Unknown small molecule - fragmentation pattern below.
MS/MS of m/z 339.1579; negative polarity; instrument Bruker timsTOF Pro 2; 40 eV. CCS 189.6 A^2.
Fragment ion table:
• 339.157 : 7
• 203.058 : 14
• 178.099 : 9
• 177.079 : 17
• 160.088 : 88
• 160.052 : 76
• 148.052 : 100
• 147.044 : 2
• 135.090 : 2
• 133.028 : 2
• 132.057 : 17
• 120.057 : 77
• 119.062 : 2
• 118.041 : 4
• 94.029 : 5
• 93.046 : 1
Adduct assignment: [M-H]-. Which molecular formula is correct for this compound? C17H20N6O2. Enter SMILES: CC(C)Nc1ncccc1C(=O)NCCc1nnc(-c2ccco2)[nH]1.
